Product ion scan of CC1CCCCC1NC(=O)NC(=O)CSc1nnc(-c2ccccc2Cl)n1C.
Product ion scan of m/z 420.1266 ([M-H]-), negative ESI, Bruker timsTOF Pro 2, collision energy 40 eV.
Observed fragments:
Ion m/z: 192.033,207.044,208.982,224.006,281.029
abundance: 10,11,2,100,12
assignment: C9H7ClN3-,-,-,C9H7ClN3S-,C11H10ClN4OS-
